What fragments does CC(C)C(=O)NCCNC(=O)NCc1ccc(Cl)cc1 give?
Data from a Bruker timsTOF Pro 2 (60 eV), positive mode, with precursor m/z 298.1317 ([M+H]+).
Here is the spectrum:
{"mass": [157.076, 125.016, 114.091, 113.107, 106.065, 99.001, 91.054, 90.048, 89.039, 87.056, 72.985],
 "height": [30, 1000, 496, 28, 40, 39, 21, 32, 200, 459, 44]}
